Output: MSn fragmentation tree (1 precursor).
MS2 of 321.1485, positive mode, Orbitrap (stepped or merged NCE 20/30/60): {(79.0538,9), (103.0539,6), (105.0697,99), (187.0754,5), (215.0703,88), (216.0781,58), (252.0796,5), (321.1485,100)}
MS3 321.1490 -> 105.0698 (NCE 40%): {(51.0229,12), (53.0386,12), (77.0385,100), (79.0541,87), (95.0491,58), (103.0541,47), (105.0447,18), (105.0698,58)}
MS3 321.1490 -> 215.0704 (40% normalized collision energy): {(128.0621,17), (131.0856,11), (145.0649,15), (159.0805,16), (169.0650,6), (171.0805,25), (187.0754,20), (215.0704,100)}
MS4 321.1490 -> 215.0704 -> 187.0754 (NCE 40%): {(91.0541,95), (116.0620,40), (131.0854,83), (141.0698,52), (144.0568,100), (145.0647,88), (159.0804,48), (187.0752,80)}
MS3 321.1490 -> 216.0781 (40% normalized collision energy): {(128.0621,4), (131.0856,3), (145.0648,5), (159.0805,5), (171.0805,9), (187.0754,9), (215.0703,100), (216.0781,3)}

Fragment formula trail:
C21H21O3+ -(C13H12O3)-> C8H9+
C21H21O3+ -(C8H10)-> C13H11O3+ -(CO)-> C12H11O2+
C21H21O3+ -(C8H9)-> C13H12O3+
{"adduct": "[M+H]+", "formula": "C21H20O3", "smiles": "Cc1cccc(COc2cc(C)cc3oc(=O)c4c(c23)CCC4)c1"}
